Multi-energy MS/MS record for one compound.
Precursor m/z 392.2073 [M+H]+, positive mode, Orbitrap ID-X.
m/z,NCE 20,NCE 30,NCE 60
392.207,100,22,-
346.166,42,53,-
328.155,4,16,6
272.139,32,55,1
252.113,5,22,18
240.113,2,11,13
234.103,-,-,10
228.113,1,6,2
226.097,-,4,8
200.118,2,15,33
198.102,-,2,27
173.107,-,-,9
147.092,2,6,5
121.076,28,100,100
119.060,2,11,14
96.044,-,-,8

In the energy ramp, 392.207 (C22H26N5O2+) starts as the base peak and 121.076 (C7H9N2+) ends as it.
Fragments	346.166 C20H20N5O+, 328.155 C20H18N5+, 272.139 C15H18N3O2+, 252.113 C15H14N3O+, 240.113 C14H14N3O+, 234.103 C15H12N3+, 200.118 C12H14N3+, 198.102 C12H12N3+
Formula	C22H25N5O2
Smiles	CCOC(=O)c1nc2cc(C)c(C)cc2nc1N1CCN(c2ccccn2)CC1
Name	ETHYL 6,7-DIMETHYL-3-[4-(PYRIDIN-2-YL)PIPERAZIN-1-YL]QUINOXALINE-2-CARBOXYLATE
